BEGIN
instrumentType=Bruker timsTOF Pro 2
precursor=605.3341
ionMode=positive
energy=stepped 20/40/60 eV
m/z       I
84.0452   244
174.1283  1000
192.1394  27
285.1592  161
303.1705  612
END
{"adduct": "[2M+H]+", "formula": "C17H22N2O3", "smiles": "O=C1CCC(C(=O)N2CCC(c3ccccc3CO)CC2)N1"}
